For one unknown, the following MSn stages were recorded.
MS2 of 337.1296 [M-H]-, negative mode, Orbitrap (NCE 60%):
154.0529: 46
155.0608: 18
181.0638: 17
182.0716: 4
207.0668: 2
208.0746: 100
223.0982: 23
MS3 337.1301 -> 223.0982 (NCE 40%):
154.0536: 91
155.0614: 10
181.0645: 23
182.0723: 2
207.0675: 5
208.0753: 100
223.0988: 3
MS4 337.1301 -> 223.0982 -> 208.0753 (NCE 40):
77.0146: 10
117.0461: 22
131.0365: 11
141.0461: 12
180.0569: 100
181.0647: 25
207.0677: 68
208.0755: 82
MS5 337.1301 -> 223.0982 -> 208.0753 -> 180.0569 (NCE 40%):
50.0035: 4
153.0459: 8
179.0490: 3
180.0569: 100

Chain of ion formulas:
C18H17N4O3- -(C5H6O3)-> C13H11N4- -(CH3)-> C12H8N4- -(CH2N)-> C11H6N3-
FORMULA: C18H18N4O3
SMILES: Cc1nn(-c2ccccc2)c2ncc(NC(=O)C3(O)CCOC3)cc12
